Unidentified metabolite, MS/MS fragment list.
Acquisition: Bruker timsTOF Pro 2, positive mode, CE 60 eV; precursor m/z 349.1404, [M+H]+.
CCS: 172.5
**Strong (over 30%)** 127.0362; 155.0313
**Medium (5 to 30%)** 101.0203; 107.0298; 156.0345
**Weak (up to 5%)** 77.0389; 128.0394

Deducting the [M+H]+ adduct from the precursor gives 349.1404 - 1.0073 = 348.1331 Da.
The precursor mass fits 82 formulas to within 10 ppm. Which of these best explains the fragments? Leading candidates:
C15H22F2N2O3S +3.5 ppm, 100%
C13H19F3N6S -3.7 ppm, 100%
C15H17FN6O3 -4.3 ppm, 100%
C15H22F2N2O3S or C13H19F3N6S? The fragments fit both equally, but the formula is C15H22F2N2O3S (+3.5 ppm, RDBE 5).
Which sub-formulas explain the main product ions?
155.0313 C8H5F2O+, loss of C7H18N2O2S
127.0362 C7H5F2+, loss of C8H18N2O3S
Observed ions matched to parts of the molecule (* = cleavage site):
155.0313 *C(=O)c1cc(C)c(F)cc1F
127.0362 *c1cc(C)c(F)cc1F
Hit: 2,4-difluoro-5-methyl-N-{3-[N-(propan-2-yl)methanesulfonamido]propyl}benzamide, C15H22F2N2O3S, Cc1cc(C(=O)NCCCN(C(C)C)S(C)(=O)=O)c(F)cc1F
